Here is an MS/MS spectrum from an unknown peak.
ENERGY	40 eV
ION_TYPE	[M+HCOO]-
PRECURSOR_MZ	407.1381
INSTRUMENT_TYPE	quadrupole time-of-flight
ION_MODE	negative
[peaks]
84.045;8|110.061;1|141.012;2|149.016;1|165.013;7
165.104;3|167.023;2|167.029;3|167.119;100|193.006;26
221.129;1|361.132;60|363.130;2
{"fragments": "361.132 C19H22ClN2O3-; 193.006 C10H6ClO2-; 167.119 C9H15N2O-; 165.013 C9H6ClO-; 84.045 C4H6NO-", "neutral_losses": "CH2O2 (formic acid from the adduct) to 361.132", "formula": "C19H23ClN2O3", "rdbe": "9", "groups": "amide, benzene ring, piperidine, aryl chloride", "smiles": "O=C(NC1CCN(C(=O)C2COc3ccc(Cl)cc3C2)CC1)C1CC1"}
